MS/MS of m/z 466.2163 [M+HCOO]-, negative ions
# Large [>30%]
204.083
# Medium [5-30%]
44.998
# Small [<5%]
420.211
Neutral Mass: 421.2177
Formula: C22H29F2N3O3
Groups: amide; lactam; tertiary amine; benzene ring; morpholine; aryl fluoride
Smiles: c1(C2(C(=O)NC3CC(=O)N(CCN4CCOCC4)C3)CCCC2)ccc(F)cc1F
Instrument: Orbitrap ID-X
Collision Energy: NCE 15
